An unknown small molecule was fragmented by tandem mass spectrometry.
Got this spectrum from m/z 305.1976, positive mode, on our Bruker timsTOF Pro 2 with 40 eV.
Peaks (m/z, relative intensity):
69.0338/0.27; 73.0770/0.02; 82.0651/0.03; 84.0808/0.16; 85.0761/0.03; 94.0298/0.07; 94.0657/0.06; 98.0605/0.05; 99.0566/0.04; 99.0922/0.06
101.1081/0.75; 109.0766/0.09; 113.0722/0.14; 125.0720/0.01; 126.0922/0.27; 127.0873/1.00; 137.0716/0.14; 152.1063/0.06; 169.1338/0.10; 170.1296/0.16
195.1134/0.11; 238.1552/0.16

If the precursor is [M+H]+, then M = 305.1976 - 1.0073 = 304.1903 Da.
10 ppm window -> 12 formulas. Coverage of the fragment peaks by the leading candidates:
C16H24N4O2 +1.3 ppm, 100%
C14H29N2O3P -4.1 ppm, 92%
C9H21FN10O +6.4 ppm, 100%
Tie-break: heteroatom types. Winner C16H24N4O2 (+1.3 ppm, RDBE 7); runner-up C9H21FN10O needs more element kinds.
Observed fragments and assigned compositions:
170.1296 C8H16N3O+, loss of C8H9NO
127.0873 C6H11N2O+, loss of C10H14N2O
126.0922 C7H12NO+, loss of C9H13N3O
101.1081 C5H13N2+, loss of C11H12N2O2
69.0338 C4H5O+, loss of C12H20N4O
Assigned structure N(CCn1cccc1)C(=O)N1CCCN(C(=O)C2CC2)CC1; molecular formula C16H24N4O2.
